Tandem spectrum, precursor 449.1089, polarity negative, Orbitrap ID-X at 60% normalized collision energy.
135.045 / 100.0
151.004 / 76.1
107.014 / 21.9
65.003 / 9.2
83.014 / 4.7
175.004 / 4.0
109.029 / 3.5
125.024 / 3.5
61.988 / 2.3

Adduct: [M-H]-
Neutral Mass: 450.1162
Candidate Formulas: C21H22O11 (-0.1 ppm), C13H23ClF3N6O4P (+0.6 ppm), C21H26Cl2F2O4 (-3.2 ppm); 159 CHNOPSFCl formulas within 5 ppm
Formula: C21H22O11
Rdbe: 11
Class: Flavonoids / Flavonoid glycosides
Np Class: Shikimates and Phenylpropanoids > Flavonoids
Smiles: O=C1CC(c2ccc(O)c(O)c2)Oc2cc(OC3OC(CO)C(O)C(O)C3O)cc(O)c21
Name: Eriodictyol-7-O-glucoside
